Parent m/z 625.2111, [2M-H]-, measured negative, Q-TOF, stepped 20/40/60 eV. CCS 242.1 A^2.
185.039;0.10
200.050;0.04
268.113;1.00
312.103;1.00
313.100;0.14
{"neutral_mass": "313.1096", "formula": "C13H19N3O4S", "groups": "carboxylic acid; sulfonamide; pyridine; pyrrolidine", "smiles": "CC1CN(S(=O)(=O)c2ccc(N(C)C)nc2)CC1C(=O)O"}
